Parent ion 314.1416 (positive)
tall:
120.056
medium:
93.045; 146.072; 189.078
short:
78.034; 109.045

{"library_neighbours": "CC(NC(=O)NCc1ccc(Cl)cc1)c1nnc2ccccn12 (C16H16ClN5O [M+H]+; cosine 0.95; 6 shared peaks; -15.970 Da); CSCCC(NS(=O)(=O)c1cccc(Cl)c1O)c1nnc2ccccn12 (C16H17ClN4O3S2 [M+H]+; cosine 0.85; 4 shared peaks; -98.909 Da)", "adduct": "[M+H]+", "formula": "C16H16FN5O", "precursor_ion": "C16H17FN5O+", "fragments": "189.078 C9H9N4O+, 120.056 C6H6N3+, 109.045 C7H6F+", "rdbe": "11", "groups": "urea; benzene ring; pyridine; aryl fluoride", "smiles": "CC(NC(=O)NCc1ccc(F)cc1)c1nnc2ccccn12", "name": "1-[(4-fluorophenyl)methyl]-3-(1-{[1,2,4]triazolo[4,3-a]pyridin-3-yl}ethyl)urea", "instrument": "Bruker timsTOF Pro 2", "collision_energy": "40 eV", "ccs": "171.4"}
